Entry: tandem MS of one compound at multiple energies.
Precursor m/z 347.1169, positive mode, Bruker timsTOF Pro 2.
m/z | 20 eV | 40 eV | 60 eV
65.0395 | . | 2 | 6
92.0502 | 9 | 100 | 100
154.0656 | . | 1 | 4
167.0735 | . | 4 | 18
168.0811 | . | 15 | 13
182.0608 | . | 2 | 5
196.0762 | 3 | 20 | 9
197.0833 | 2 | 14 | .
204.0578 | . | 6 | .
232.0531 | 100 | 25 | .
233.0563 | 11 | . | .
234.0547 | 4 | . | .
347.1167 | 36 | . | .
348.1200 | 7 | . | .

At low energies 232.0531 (C13H11ClNO+) dominates the spectrum; 92.0502 (C6H6N+) does so at high energies.
Adduct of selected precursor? [M+H]+. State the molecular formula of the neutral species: C18H19ClN2O3. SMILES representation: C(c1cc(Cl)ccc1OCc1cccnc1)N1CCCC1C(=O)O. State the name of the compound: (2R)-1-({5-chloro-2-[(pyridin-3-yl)methoxy]phenyl}methyl)pyrrolidine-2-carboxylic acid.
